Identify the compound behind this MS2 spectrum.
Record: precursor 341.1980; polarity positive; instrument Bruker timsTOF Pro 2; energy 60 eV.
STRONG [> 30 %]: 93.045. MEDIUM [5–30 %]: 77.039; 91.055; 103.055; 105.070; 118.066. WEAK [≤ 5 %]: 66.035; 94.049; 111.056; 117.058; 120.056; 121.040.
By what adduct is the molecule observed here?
[M+H]+
Exact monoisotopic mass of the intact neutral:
340.1899
The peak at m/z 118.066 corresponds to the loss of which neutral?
C11H17N3O2
Can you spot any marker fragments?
91.055 = benzyl/tropylium, 77.039 = phenyl
What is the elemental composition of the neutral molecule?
C19H24N4O2
Structure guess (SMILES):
Cc1cnc(C(=O)NCc2ccccc2CN2CCCC2CO)cn1
Chemical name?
N-[(2-{[2-(hydroxymethyl)pyrrolidin-1-yl]methyl}phenyl)methyl]-5-methylpyrazine-2-carboxamide
